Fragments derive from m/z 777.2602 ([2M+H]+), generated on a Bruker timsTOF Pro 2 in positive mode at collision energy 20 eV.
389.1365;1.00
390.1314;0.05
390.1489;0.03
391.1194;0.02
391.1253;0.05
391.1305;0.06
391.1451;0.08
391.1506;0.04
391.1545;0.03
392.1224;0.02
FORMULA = C20H24N2O2S2
RDBE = 10
